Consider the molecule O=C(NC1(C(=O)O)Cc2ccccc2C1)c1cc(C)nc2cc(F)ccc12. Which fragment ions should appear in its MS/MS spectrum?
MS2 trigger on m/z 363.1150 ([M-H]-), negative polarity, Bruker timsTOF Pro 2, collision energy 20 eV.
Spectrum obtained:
BEGIN PEAKS
130.066	12 C9H8N-
158.062	7 C10H8NO-
160.057	32 C10H7FN-
203.064	11 C11H8FN2O-
276.119	6
304.102	6 C19H13FN2O-
319.126	100 C20H16FN2O-
363.116	60 C21H16FN2O3-
END PEAKS
CCS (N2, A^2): 192.4
